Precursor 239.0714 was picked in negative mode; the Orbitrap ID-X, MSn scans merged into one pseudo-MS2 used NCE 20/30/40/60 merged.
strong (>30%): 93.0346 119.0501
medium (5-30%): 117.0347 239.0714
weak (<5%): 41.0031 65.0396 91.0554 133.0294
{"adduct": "[M-H]-", "formula": "C15H12O3", "fragments": "133.0294 C8H5O2-, 119.0501 C8H7O-, 117.0347 C8H5O-, 93.0346 C6H5O-, 65.0396 C5H5-", "rdbe": "10", "groups": "ketone, alcohol, benzene ring", "name": "2-hydroxyflavanone", "smiles": "O=C1CC(O)(c2ccccc2)Oc2ccccc21"}
